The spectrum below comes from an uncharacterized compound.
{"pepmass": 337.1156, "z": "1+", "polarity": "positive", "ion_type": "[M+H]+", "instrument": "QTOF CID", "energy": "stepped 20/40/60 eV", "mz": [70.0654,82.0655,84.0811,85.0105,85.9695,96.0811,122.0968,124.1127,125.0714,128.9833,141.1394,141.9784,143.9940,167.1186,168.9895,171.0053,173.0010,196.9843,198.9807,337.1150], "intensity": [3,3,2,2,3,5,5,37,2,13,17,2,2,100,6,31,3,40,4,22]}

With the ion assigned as [M+H]+, the free molecule has mass 337.1156 - 1.0073 = 336.1083.
Taking C15H20N4OS2 from the 80 candidates at 10 ppm (+1.4 ppm error, RDBE 8).
With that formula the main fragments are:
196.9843 C7H5N2OS2+, loss of C8H16N2
171.0053 C6H7N2S2+, loss of C9H14N2O
168.9895 C6H5N2S2+, loss of C9H16N2O
167.1186 C9H15N2O+, loss of C6H6N2S2
141.1394 C8H17N2+, loss of C7H4N2OS2
124.1127 C8H14N+, loss of C7H7N3OS2
122.0968 C8H12N+, loss of C7H9N3OS2
This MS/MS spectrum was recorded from Cc1cc2sc(NC(=O)NC3CCN(C4CC4)CC3)nc2s1, which has the formula C15H20N4OS2.
